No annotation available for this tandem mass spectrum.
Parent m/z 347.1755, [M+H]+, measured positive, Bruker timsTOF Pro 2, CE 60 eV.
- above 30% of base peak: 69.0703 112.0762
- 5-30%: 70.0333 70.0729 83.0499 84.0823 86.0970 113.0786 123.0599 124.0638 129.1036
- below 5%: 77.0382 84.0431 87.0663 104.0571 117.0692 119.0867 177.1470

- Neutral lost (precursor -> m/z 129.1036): C8H14N2O3S
- Which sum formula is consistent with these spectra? C14H26N4O4S
- Translate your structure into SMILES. C1CCN(C(=O)N2CCN(S(=O)(=O)N3CCOCC3)CC2)CC1
